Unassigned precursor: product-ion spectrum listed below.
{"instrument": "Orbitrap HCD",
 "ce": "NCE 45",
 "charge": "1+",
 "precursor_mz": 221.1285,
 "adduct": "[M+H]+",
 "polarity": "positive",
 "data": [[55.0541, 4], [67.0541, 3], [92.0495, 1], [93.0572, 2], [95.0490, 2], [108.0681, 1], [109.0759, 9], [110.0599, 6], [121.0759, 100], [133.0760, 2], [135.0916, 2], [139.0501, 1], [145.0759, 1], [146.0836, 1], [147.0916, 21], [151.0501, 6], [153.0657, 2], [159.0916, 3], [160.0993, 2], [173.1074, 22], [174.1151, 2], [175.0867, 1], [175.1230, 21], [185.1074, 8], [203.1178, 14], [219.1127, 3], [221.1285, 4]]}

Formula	C12H16N2O2
Smiles	Cc1ccc(N2CCC(C(=O)O)CC2)nc1
